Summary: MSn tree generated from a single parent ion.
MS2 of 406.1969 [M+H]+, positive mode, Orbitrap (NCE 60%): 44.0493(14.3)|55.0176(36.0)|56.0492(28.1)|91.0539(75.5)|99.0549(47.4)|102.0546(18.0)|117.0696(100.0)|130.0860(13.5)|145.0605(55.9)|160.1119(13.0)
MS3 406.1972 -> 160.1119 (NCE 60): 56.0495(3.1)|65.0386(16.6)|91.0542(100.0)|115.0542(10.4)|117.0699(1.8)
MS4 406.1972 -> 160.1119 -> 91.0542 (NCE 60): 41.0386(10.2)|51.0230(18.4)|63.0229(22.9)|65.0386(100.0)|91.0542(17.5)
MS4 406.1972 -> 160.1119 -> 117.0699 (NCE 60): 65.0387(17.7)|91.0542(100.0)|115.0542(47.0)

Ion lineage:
C20H28N3O6+ -(C9H14N2O6)-> C11H14N+ -(C4H7N)-> C7H7+
C20H28N3O6+ -(C9H14N2O6)-> C11H14N+ -(C2H5N)-> C9H9+
Formula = C20H27N3O6
Class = Organic acids and derivatives > Carboxylic acids and derivatives > Amino acids, peptides, and analogues
Name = imidapril
Smiles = CCOC(=O)C(CCc1ccccc1)NC(C)C(=O)N1C(=O)N(C)CC1C(=O)O
